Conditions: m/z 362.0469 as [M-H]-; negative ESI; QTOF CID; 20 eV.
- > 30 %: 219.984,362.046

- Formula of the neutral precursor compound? C14H18ClNO6S
- Fragment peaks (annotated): 219.984 C7H7ClNO3S-
- Give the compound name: 4-[(4-chloro-2-methoxybenzenesulfonamido)methyl]oxane-4-carboxylic acid
- Resolved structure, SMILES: COc1cc(Cl)ccc1S(=O)(=O)NCC1(C(=O)O)CCOCC1
